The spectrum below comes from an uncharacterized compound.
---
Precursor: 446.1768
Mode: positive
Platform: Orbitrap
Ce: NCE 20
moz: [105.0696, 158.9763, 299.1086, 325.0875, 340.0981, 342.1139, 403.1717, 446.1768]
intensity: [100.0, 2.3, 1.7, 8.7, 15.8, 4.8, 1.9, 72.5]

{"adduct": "[M+H]+", "neutral_mass": "445.1688", "precursor_ion": "C24H30Cl2N3O+", "fragments": "342.1139 C16H22Cl2N3O+; 340.0981 C16H20Cl2N3O+; 325.0875 C16H19Cl2N2O+; 105.0696 C8H9+", "formula": "C24H29Cl2N3O", "rdbe": "11", "class": "Organoheterocyclic compounds / Azaspirodecane derivatives", "groups": "tertiary amine; urea; benzene ring; piperidine; pyrrolidine; aryl chloride", "smiles": "Cc1ccc(CNC(=O)N2CCCC3(CCN(Cc4ccc(Cl)c(Cl)c4)C3)C2)cc1"}
